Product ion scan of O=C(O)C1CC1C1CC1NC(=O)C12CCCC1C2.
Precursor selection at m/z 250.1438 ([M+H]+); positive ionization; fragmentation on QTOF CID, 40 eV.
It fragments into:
```
77.038|0.07 C6H5+
79.054|0.28 C6H7+
81.070|1.00 C6H9+
107.051|0.02 C7H7O+
109.065|0.46 C7H9O+
```
CCS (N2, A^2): 156.2
